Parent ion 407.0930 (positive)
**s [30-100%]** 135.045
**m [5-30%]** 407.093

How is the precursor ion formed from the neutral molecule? [M+H]+
Neutral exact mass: 406.0851
From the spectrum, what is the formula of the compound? C20H20Cl2N2O3
Diagnostic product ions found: 135.045 = methylenedioxybenzyl or methoxybenzoyl
Compound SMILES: c1cccc(C(=O)N2CCCN(C(=O)c3cc(Cl)cc(Cl)c3)CC2)c1OC
Instrument: Bruker timsTOF Pro 2
Energy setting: 20 eV
CCS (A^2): 190.1
